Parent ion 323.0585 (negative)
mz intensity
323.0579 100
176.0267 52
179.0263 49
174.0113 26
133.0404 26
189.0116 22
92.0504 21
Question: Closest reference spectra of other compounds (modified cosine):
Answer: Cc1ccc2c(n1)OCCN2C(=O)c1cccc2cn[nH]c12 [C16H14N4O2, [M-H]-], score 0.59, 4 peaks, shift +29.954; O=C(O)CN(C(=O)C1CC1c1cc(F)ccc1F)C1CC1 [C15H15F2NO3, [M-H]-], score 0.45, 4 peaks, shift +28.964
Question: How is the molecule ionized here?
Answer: [M-H]-
Question: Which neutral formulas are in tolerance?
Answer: C18H13ClN2O2 (-2.4 ppm), C10H15Cl2FN6O (-3.3 ppm), C11H9F5N4O2 (+3.7 ppm); 45 CHNOPSFCl formulas within 5 ppm
Question: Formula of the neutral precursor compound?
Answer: C18H13ClN2O2
Question: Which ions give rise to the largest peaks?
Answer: 176.0267 C10H7ClN-; 174.0113 C10H5ClN-; 133.0404 C7H5N2O-
Question: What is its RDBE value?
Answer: 13
Question: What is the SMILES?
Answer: O=C1NN(c2ccccc2)C(=O)C1=CC=Cc1ccccc1Cl
Question: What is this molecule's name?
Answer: CPYPP
Question: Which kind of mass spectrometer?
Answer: Orbitrap ID-X
Question: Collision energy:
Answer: 30% (normalized)
